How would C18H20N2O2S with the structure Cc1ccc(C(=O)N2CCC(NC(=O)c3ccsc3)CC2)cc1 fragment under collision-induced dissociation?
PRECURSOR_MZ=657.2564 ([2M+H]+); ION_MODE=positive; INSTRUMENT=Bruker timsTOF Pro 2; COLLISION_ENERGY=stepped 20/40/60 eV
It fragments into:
mz,intensity
84.0805,5
91.0531,4
119.0492,64
329.1321,100
